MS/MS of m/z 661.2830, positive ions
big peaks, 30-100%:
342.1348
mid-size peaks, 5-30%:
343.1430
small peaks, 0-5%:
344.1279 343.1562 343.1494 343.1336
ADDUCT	[2M+Na]+
FORMULA	C15H21N5OS
INSTRUMENT	Bruker timsTOF Pro 2
COLLISION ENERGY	stepped 20/40/60 eV
CCS	250.8
